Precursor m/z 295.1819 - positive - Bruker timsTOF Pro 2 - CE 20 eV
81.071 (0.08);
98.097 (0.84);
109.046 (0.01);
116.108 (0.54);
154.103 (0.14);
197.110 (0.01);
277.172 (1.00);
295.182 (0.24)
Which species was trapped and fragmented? [M+H]+
Possible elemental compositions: C17H27O2P (-0.8 ppm), C16H23FN2O2 (+0.9 ppm), C18H27ClO (-1.4 ppm); 13 CHNOPSFCl formulas within 10 ppm
Suggest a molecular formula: C16H23FN2O2
What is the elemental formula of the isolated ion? C16H24FN2O2+
Can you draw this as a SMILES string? O=C(NCCCc1cccc(F)c1)NCC1CCCC1O
